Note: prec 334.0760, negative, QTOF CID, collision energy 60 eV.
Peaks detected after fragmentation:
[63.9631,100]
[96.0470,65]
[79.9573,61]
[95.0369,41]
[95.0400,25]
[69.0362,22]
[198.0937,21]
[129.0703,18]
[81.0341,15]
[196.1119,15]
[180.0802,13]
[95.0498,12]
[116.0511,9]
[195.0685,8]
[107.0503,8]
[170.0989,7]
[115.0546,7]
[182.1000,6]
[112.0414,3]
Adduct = [M-H]-
Formula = C16H17NO5S
Rdbe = 9
Smiles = Cc1ccccc1C1(NS(=O)(=O)c2cc(C)c(C(=O)O)o2)CC1
